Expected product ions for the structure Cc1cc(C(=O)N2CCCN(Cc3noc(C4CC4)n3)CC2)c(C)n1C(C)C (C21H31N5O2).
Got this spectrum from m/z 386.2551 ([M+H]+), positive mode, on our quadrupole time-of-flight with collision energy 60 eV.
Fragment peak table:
high [over 30%]: 122.0603 [C7H8NO+]
mid [5 to 30%]: 94.0656 [C6H8N+]; 164.1073 [C10H14NO+]
CCS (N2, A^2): 199.6
